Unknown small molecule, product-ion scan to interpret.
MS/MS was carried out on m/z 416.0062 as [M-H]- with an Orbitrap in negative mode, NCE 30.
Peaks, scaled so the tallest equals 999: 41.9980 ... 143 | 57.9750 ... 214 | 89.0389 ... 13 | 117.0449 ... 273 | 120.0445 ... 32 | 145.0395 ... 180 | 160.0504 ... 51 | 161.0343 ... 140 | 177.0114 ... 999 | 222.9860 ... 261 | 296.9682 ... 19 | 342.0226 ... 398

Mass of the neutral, [M-H]- basis: 416.0062 + 1.0073 = 417.0135 Da
Elemental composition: C18H16BrN3O2S, -2.8 ppm, RDBE 12.
Annotated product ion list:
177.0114 C8H5N2OS-, loss of C10H10BrNO
41.9980 CNO-, loss of C17H15BrN2OS; cyanate
Fragment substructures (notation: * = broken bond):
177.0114 *n1nc(-c2ccccc2)oc1=S
With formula C18H16BrN3O2S, the structure that explains the spectrum is Cc1cc(Br)cc(C)c1NC(=O)Cn1nc(-c2ccccc2)oc1=S.
